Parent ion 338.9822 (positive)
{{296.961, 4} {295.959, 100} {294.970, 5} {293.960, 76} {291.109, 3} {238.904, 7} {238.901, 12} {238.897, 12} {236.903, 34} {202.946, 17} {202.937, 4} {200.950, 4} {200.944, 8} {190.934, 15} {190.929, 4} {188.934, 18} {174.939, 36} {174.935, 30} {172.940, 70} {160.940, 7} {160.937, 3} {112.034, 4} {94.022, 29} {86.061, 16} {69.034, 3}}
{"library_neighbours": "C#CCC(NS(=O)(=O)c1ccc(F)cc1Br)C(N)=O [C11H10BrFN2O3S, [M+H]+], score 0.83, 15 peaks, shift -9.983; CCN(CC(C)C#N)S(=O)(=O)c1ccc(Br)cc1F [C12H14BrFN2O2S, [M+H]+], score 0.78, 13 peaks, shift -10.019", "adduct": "[M+H]+", "formula": "C10H12BrFN2O3S", "fragments": "293.960 C9H10BrFNO2S+; 236.903 C6H3BrFO2S+; 172.940 C6H3BrF+", "neutral_losses": "CH3NO (formamide (or NH3 + CO)) to 293.960", "smiles": "O=C(N)C(C)(C)NS(=O)(=O)c1ccc(F)cc1Br", "instrument": "Bruker timsTOF Pro 2", "collision_energy": "stepped 20/40/60 eV", "ccs": "165.2"}
